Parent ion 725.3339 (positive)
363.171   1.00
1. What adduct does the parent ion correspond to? [2M+H]+
2. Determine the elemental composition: C22H22N2O3
3. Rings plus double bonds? 13
4. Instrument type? Bruker timsTOF Pro 2
5. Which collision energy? 20 eV
6. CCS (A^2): 268.3
